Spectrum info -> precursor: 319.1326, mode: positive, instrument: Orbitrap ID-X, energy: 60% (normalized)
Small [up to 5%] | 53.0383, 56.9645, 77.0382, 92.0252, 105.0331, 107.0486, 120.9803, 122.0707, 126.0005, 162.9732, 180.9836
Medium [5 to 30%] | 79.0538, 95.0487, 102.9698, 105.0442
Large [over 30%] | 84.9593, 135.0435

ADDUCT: [M+H]+
FORMULA: C21H18O3
SMILES: COc1ccccc1C(=O)Oc1ccc(-c2ccc(C)cc2)cc1
NAME: 4'-methyl[1,1'-biphenyl]-4-yl 2-methoxybenzoate
